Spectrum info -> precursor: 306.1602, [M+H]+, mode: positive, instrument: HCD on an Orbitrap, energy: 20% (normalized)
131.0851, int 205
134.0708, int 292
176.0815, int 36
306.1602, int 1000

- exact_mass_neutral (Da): 305.1528
- Chemical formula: C19H19N3O
- Fragment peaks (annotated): 176.0815 C9H10N3O+; 134.0708 C7H8N3+; 131.0851 C10H11+
- Anyone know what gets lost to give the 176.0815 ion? C10H10
- Can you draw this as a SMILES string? Cc1cccnc1-c1noc(CC2CCCc3ccccc32)n1
